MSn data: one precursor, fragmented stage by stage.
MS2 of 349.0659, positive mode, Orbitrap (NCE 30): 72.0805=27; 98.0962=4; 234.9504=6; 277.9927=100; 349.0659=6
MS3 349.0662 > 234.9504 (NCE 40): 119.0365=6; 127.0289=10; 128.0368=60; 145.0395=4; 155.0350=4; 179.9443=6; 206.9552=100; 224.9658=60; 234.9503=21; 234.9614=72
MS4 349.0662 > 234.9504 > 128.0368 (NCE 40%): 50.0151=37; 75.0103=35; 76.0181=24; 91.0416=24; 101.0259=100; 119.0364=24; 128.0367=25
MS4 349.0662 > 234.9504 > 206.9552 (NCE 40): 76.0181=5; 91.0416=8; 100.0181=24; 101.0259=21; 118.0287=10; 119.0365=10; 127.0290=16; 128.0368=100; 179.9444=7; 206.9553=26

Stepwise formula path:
C15H18BrN4O+ -(C6H14N2)-> C9H4BrN2O+ -(CBrO)-> C8H4N2+
C15H18BrN4O+ -(C6H14N2)-> C9H4BrN2O+ -(CO)-> C8H4BrN2+
Which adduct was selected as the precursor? [M+H]+. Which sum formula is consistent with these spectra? C15H17BrN4O. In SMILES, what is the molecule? N1(CCNC(=O)c2cc(Br)c3nccnc3c2)CCCC1.
